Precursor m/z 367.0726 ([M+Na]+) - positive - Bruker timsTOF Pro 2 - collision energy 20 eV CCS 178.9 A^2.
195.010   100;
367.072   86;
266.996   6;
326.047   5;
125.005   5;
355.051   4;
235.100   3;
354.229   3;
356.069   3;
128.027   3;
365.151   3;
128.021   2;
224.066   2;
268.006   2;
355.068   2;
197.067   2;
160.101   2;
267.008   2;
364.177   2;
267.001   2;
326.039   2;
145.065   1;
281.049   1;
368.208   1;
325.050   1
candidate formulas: C17H16N2O4S (+0.9 ppm), C13H23F2O2PS2 (-3.3 ppm), C11H17N6O3PS (+3.9 ppm), C15H21O5PS (-3.9 ppm), C13H15F2N4O3P (-4.7 ppm); 102 CHNOPSFCl formulas within 10 ppm
formula: C17H16N2O4S
smiles: COc1ccccc1S(=O)(=O)Nc1c(C)noc1-c1ccccc1
